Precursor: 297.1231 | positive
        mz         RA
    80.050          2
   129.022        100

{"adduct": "[M+H]+", "neutral_mass": "296.1152", "formula": "C12H17ClN6O", "fragments": "129.022 C5H6ClN2+", "smiles": "COC1CN(Cc2c(Cl)cnn2C)CC1c1c[nH]nn1", "instrument": "Bruker timsTOF Pro 2", "collision_energy": "40 eV", "ccs": "164.4"}
